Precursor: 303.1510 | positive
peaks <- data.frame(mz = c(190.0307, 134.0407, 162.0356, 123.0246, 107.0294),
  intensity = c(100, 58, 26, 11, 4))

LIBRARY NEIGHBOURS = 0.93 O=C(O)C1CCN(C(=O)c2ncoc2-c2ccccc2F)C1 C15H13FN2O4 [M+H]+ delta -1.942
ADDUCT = [M+H]+
FORMULA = C17H19FN2O2
FRAGMENTS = 190.0307 C10H5FNO2+; 162.0356 C9H5FNO+; 134.0407 C8H5FN+
RDBE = 9
GROUPS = amide, benzene ring, pyrrolidine, aryl fluoride
SMILES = C1(C)C(C)CN(C(=O)c2ncoc2-c2ccccc2F)C1C
NAME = 5-(2-fluorophenyl)-4-(2,3,4-trimethylpyrrolidine-1-carbonyl)-1,3-oxazole
INSTRUMENT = Bruker timsTOF Pro 2
COLLISION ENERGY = 40 eV
CCS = 161.8
